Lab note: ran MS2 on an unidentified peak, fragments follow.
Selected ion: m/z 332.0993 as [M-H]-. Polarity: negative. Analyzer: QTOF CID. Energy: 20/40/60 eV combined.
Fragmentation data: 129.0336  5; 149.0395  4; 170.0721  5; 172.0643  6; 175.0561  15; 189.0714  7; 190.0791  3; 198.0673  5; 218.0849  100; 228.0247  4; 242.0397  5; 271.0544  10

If [M-H]- is correct, the neutral compound is 332.0993 + 1.0073 = 333.1066 Da.
Taking C15H16FN5OS from the 65 candidates at 10 ppm (+1.9 ppm error, RDBE 10).
What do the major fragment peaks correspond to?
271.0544 C12H9N5OS-, loss of C3H6F
218.0849 C10H9FN5-, loss of C5H6OS
170.0721 C10H8N3-, loss of C5H7FN2OS
Record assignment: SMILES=C=CCSCC(=O)Nc1cc(-n2nnnc2C2CC2)ccc1F; formula=C15H16FN5OS
